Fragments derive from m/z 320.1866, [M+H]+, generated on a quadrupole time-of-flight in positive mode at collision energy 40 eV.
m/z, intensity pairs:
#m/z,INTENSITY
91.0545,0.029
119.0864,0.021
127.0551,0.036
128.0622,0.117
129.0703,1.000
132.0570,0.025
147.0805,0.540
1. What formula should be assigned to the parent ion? C18H26NO4+
2. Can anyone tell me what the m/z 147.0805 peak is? C10H11O+
3. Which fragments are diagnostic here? 91.0545 = benzyl/tropylium
4. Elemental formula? C18H25NO4
5. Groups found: carboxylic acid, amide, benzene ring
6. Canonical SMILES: CC(C)c1ccccc1C(=O)NCC(C(=O)O)C1CCOCC1
